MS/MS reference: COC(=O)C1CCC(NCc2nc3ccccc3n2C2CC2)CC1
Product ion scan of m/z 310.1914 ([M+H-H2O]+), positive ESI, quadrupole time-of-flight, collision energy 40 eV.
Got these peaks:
{"mz": [86.0965, 129.0451, 129.1026, 130.0656, 131.0596, 132.0671, 143.0606, 156.0681, 169.0760, 171.0923],
 "intensity": [39, 33, 222, 31, 38, 38, 79, 331, 153, 1000],
 "assignment": ["C5H12N+", "C8H5N2+", "", "", "C8H7N2+", "C8H8N2+", "C9H7N2+", "C10H8N2+", "C11H9N2+", "C11H11N2+"]}
Collision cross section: 174.8
